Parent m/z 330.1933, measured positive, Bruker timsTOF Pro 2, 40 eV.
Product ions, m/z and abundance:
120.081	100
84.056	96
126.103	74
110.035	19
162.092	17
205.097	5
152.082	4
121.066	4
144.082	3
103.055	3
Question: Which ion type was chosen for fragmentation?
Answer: [M+H]+
Question: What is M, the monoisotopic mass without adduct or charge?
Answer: 329.1852
Question: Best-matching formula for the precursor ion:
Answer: C17H24N5O2+
Question: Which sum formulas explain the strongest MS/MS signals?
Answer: 162.092 C10H12NO+, 126.103 C6H12N3+, 120.081 C8H10N+, 110.035 C4H4N3O+, 84.056 C3H6N3+
Question: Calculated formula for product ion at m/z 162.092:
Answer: C10H12NO+
Question: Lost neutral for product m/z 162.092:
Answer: C7H12N4O
Question: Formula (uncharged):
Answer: C17H23N5O2
Question: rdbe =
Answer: 9
Question: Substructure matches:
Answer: amide, urea, benzene ring, pyrazole
Question: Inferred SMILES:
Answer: CC(=O)Nc1ccc(CCNC(=O)Nc2cnn(C(C)C)c2)cc1
